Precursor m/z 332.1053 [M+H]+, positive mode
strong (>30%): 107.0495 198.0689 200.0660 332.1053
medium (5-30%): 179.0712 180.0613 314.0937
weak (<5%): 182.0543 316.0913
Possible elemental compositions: C11H24Cl2N3O2P (-0.9 ppm), C18H18ClNO3 (+1.5 ppm), C12H19ClN5O2P (+4.6 ppm), C11H15ClFN7O2 (+6.2 ppm), C7H13F4N9S (+8.9 ppm); 68 CHNOPSFCl formulas within 10 ppm
Q: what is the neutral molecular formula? C18H18ClNO3
Marker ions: 107.0495 = hydroxybenzyl
Which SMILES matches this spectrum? c1cc(O)ccc1CC(=O)N1CCOC(c2cccc(Cl)c2)C1
Which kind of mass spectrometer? Bruker timsTOF Pro 2
Collision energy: 20 eV
Collision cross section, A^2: 182.1
